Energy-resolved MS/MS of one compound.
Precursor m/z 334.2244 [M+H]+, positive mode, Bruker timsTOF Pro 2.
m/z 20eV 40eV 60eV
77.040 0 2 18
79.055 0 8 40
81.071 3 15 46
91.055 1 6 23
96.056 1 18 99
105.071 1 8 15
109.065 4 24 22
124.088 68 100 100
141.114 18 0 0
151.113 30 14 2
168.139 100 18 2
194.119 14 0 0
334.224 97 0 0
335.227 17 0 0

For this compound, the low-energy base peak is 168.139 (C10H18NO+) and the high-energy base peak is 124.088 (C6H10N3+).
Annotated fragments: 194.119 C11H16NO2+, 168.139 C10H18NO+, 151.113 C10H15O+, 141.114 C6H13N4+, 124.088 C6H10N3+, 109.065 C7H9O+, 105.071 C8H9+, 96.056 C4H6N3+
Give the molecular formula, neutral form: C17H27N5O2
Compound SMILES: CCn1nc(C)c(CNC(=O)N2CC3(CCC3)C2C2CCCO2)n1
